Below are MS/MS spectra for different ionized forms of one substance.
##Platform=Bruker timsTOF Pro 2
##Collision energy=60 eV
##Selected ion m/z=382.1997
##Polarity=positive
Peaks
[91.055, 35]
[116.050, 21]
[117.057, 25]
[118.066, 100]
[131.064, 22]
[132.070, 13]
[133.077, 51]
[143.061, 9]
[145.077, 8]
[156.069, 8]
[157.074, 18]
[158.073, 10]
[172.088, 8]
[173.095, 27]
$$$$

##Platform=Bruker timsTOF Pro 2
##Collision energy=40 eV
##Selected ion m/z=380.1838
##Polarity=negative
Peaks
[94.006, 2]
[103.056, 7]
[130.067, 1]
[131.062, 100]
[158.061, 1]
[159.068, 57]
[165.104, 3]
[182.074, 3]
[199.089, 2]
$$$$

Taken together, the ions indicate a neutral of 381.1924 from 382.1997 as [M+H]+, 381.1911 from 380.1838 as [M-H]-.
- Composition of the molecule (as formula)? C19H23N7O2
- Which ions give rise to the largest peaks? from the [M+H]+ precursor, 158.073 C9H8N3+, 91.055 C7H7+
- Assigned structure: Cc1ccc(-c2nnn(Cc3nc(CC(=O)NC4CCCCC4)no3)n2)cc1
